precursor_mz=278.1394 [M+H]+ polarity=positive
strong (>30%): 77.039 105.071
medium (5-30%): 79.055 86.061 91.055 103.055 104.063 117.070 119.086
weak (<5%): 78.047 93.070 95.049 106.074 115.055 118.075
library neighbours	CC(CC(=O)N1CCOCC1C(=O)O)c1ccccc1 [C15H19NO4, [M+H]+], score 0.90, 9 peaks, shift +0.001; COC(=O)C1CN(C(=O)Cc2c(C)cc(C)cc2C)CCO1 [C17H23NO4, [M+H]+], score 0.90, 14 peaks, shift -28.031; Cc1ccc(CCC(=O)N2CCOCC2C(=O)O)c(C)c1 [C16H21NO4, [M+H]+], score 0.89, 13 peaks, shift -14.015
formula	C15H19NO4
fragments	105.071 C8H9+; 103.055 C8H7+; 77.039 C6H5+
diagnostic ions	91.055 = benzyl/tropylium, 77.039 = phenyl
rdbe	7
name	4-[3-(2-methylphenyl)propanoyl]morpholine-2-carboxylic acid
smiles	Cc1ccccc1CCC(=O)N1CCOC(C(=O)O)C1
instrument	Bruker timsTOF Pro 2
collision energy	60 eV
ccs	159.6
